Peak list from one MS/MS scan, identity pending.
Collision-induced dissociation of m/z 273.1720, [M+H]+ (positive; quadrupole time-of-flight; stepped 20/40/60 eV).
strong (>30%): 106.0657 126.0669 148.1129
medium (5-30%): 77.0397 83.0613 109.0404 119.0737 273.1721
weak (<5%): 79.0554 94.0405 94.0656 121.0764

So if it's [M+H]+, the molecule itself is 273.1720 - 1.0073 = 272.1647 Da.
10 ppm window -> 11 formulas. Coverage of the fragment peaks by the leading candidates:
C12H21FN4O2 -0.5 ppm, 90%
C15H20N4O +3.7 ppm, 90%
C12H24N4OS -8.7 ppm, 90%
Equal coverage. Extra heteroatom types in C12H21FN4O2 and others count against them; C15H20N4O stands (+3.7 ppm, RDBE 8).
Fragment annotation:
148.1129 C10H14N+, loss of C5H7N3O
126.0669 C5H8N3O+, loss of C10H13N
119.0737 C8H9N+, loss of C7H12N3O
109.0404 C5H5N2O+, loss of C10H16N2
106.0657 C7H8N+, loss of C8H13N3O
83.0613 C4H7N2+, loss of C11H14N2O
77.0397 C6H5+, loss of C9H16N4O; phenyl
With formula C15H20N4O, the structure that explains the spectrum is CCCNc1ccc(CNC(=O)c2ccnn2C)cc1.
